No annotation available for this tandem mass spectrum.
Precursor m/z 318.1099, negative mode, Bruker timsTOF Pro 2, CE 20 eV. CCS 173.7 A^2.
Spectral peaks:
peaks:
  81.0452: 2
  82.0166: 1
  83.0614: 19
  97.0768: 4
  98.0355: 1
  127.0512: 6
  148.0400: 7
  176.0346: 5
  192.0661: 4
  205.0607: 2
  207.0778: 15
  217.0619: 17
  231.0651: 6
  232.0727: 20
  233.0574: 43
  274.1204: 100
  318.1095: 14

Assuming [M-H]-, what neutral mass results? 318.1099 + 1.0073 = 319.1172 Da.
49 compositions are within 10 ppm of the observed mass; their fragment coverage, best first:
C15H17N3O5 +1.1 ppm, 100%
C13H19F2N3O2S +1.8 ppm, 100%
C10H18ClN7O3 +3.8 ppm, 100%
C9H18N7O4P +4.3 ppm, 100%
Result: C15H17N3O5 (+1.1 ppm, RDBE 9). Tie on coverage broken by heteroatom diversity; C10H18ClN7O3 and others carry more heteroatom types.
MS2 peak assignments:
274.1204 C14H16N3O3-, loss of CO2
232.0727 C11H10N3O3-, loss of C4H6O2
176.0346 C9H6NO3-, loss of C6H10N2O2
148.0400 C8H6NO2-, loss of C7H10N2O3
127.0512 C5H7N2O2-, loss of C10H9NO3
97.0768 C5H9N2-, loss of C10H7NO5
83.0614 C4H7N2-, loss of C11H9NO5
Observed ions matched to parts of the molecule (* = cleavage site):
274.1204 *c1ccc(CNC(=O)Cn2c(C(C)C)noc2=O)cc1*
176.0346 *C(=O)NCc1ccc2c(c1)OCO2
148.0400 *NCc1ccc2c(c1)OCO2
127.0512 *n1c(C(C)C)noc1=O
All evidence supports C15H17N3O5 with the connectivity o1nc(C(C)C)n(CC(=O)NCc2ccc3c(c2)OCO3)c1=O.
